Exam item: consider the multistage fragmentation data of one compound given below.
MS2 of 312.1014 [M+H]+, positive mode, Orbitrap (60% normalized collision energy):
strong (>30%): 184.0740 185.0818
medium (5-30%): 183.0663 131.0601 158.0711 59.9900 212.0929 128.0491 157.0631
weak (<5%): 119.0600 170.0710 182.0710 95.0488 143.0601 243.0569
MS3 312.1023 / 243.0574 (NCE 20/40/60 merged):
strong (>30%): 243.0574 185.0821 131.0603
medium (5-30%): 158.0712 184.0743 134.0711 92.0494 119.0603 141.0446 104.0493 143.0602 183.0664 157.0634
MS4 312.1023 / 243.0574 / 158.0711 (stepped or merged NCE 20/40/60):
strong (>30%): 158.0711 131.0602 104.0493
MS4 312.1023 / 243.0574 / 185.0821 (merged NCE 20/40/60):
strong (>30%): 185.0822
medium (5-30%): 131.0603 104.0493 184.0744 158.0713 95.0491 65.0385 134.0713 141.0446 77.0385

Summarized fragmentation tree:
C14H14N7S+, minus C3H5N2 gives C11H9N5S+, minus C2HN2S gives C9H8N3+
{"formula": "C14H13N7S", "smiles": "CC1=Nn2c(nnc2-c2cnn(-c3ccccc3)c2N)SC1"}
